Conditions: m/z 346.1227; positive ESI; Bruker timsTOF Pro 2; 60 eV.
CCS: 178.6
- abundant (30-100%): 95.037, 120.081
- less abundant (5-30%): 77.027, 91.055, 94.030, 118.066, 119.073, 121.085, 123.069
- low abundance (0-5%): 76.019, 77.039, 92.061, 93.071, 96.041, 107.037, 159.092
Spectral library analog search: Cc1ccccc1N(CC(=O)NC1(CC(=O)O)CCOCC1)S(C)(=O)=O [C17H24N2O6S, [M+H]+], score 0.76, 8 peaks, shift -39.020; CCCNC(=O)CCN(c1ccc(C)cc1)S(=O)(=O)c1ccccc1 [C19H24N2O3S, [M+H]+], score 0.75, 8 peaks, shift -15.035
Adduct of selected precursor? [M+H]+
Q: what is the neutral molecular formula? C17H19N3O3S
Which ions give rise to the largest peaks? 120.081 C8H10N+, 95.037 C5H5NO+, 94.030 C5H4NO+, 91.055 C7H7+, 77.027 C5H3N+
How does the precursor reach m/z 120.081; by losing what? C9H10N2O3S
Any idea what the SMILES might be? CCOc1ccc(S(=O)(=O)N(CCC#N)c2cccc(C)c2)cn1
Compound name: N-(2-cyanoethyl)-6-ethoxy-N-(3-methylphenyl)pyridine-3-sulfonamide
